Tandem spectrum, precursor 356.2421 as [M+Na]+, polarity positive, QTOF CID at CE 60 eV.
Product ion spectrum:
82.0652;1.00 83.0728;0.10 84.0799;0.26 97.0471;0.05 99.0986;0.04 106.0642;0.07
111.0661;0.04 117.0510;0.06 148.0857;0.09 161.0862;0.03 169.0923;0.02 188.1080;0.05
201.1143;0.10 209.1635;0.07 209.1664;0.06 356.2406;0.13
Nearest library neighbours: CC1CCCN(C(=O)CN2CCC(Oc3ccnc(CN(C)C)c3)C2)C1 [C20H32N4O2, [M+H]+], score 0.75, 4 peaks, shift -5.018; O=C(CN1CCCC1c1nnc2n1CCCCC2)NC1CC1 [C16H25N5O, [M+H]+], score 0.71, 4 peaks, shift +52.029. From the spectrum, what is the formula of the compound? C18H31N5O. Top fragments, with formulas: 201.1143 C11H13N4+; 148.0857 C6H11N3Na+; 84.0799 C5H10N+; 83.0728 C5H9N+; 82.0652 C5H8N+. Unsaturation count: 6. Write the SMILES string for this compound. CC(C)Cn1cnnc1C1CCCN1CC(=O)N1CCCCC1C.
